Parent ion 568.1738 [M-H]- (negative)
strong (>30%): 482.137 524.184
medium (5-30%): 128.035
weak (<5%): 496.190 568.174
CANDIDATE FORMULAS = C17H37Cl2N7O8S (+1.6 ppm), C27H31F4N3O2S2 (+3.0 ppm), C28H31N3O8S (-3.7 ppm), C30H22F3N7O2 (+4.2 ppm), C14H32ClF4N7O10 (-4.3 ppm); 281 CHNOPSFCl formulas within 5 ppm
FORMULA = C28H31N3O8S
FRAGMENTS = 524.184 C27H30N3O6S-, 496.190 C26H30N3O5S-
RDBE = 15
SMILES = COc1ccccc1C(Cn1c(=O)n(C(C)(C)C(=O)O)c(=O)c2c(C)c(-c3ncco3)sc21)OC1CCOCC1
NAME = Firsocostat
INSTRUMENT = Orbitrap ID-X
COLLISION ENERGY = 15% (normalized)
